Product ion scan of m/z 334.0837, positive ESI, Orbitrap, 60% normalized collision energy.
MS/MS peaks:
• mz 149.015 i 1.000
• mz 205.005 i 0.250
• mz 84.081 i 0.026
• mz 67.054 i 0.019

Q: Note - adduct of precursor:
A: [M+H]+
Q: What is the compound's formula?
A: C17H16ClNO4
Q: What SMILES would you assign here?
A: c1(-c2ccc(C(=O)N3CCCC(C(=O)O)C3)o2)ccccc1Cl
Q: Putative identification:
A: 1-[5-(2-chlorophenyl)furan-2-carbonyl]piperidine-3-carboxylic acid
